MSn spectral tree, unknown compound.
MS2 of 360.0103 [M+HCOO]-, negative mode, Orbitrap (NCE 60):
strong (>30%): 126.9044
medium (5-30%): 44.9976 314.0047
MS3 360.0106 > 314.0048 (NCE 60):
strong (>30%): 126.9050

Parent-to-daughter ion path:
C13H15INO3- -(CH2O2)-> C12H13INO-
Formula	C12H14INO
Smiles	O=C(Nc1ccc(I)cc1)C1CCCC1
Name	N-(4-iodophenyl)cyclopentanecarboxamide
